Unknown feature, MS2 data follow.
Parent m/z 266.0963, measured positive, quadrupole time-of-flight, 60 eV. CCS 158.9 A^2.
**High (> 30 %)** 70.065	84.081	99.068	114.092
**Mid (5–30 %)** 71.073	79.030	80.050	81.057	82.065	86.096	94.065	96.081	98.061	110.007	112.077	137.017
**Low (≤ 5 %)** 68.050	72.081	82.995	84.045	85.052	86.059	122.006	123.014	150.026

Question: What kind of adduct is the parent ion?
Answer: [M+H]+
Question: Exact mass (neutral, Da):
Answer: 265.0885
Question: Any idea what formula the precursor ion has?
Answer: C12H16N3O2S+
Question: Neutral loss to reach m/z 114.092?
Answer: C6H4N2OS
Question: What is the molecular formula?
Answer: C12H15N3O2S
Question: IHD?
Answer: 7
Question: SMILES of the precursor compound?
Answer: CC1CN(CC(=O)Nc2sccc2C#N)CCO1
Question: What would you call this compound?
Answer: N-(3-cyanothiophen-2-yl)-2-(2-methylmorpholin-4-yl)acetamide
